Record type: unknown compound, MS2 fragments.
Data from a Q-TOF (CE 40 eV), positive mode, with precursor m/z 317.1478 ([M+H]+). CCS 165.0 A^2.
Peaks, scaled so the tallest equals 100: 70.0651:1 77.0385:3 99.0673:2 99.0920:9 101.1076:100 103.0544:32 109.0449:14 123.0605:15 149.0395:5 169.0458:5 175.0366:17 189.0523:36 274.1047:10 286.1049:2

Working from [M+H]+: M = 317.1478 - 1.0073 = 316.1405 Da.
Formula: C15H19F3N2O2, +2.1 ppm, RDBE 6 (one of 43 candidates at 10 ppm).
With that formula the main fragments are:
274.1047 C13H15F3NO2+, loss of C2H5N
189.0523 C9H8F3O+, loss of C6H12N2O
175.0366 C8H6F3O+, loss of C7H14N2O
149.0395 C9H6FO+, loss of C6H14F2N2O
103.0544 C8H7+, loss of C7H13F3N2O2
101.1076 C5H13N2+, loss of C10H7F3O2
99.0920 C5H11N2+, loss of C10H9F3O2
Product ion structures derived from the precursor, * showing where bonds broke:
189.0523 *CCc1ccccc1OC(F)(F)F
175.0366 *Cc1ccccc1OC(F)(F)F
103.0544 *CCc1ccccc1*
101.1076 *N1CCN(C)CC1
The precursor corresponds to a C15H19F3N2O2 species with structure CN1CCN(C(=O)CCc2ccccc2OC(F)(F)F)CC1.
